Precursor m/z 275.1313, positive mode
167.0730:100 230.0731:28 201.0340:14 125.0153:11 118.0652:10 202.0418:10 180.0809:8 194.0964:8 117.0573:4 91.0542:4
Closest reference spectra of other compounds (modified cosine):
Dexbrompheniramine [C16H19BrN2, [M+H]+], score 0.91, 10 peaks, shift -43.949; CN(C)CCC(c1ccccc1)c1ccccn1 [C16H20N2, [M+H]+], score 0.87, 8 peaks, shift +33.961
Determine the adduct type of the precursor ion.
[M+H]+
Formula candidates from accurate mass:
C16H19ClN2 (+1.3 ppm), C6H17ClF2N8 (+2.7 ppm), C14H18N4S (-4.4 ppm), C10H20F2O6 (+4.5 ppm); 10 CHNOPSFCl formulas within 5 ppm
Neutral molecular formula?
C16H19ClN2
What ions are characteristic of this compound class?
125.0153 = chlorobenzyl, 91.0542 = benzyl/tropylium
Is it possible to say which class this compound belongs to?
Organoheterocyclic compounds > Pyridines and derivatives > Pheniramines
Functional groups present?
tertiary amine, benzene ring, pyridine, aryl chloride
Write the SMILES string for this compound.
CN(C)CCC(c1ccc(Cl)cc1)c1ccccn1
Known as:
Dexchlorpheniramine
Instrument:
Orbitrap ID-X
Energy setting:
NCE 60
